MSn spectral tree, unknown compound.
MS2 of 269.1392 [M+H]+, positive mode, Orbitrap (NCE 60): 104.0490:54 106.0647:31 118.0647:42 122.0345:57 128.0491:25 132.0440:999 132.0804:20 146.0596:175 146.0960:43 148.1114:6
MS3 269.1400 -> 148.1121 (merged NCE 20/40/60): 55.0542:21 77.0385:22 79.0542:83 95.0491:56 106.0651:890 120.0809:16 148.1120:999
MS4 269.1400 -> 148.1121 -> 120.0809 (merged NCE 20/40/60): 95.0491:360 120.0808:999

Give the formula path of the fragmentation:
C15H17N4O+ -(C5H3N3O)-> C10H14N+ -(C2H4)-> C8H10N+
Which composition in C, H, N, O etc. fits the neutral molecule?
C15H16N4O
Suggested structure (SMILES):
C(=O)(Nc1cccnn1)N1CCCCc2ccccc21
